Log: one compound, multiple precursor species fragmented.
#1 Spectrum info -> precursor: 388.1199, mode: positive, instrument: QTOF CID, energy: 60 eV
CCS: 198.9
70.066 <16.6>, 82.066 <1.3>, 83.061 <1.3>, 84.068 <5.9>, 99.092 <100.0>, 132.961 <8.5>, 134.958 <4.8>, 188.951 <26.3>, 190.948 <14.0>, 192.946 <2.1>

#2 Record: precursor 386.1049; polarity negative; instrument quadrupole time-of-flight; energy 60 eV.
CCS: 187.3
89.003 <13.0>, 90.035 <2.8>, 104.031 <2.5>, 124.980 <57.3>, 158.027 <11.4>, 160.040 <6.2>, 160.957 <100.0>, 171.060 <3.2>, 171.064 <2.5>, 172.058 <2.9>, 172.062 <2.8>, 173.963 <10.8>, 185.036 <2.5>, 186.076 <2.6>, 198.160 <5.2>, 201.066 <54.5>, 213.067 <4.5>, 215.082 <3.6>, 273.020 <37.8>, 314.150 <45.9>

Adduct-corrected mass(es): 387.1126 from 388.1199 as [M+H]+; 387.1122 from 386.1049 as [M-H]-.
Q: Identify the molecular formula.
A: C17H23Cl2N3O3
Q: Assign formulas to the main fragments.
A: from the [M-H]- precursor, 314.150 C17H20N3O3-; 273.020 C11H11Cl2N2O2-; 201.066 C11H9N2O2-; 160.957 C6H3Cl2O-; 124.980 C6H2ClO-
Q: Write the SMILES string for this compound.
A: CCC(C)NC(=O)CN1CCN(C(=O)c2c(O)cc(Cl)cc2Cl)CC1
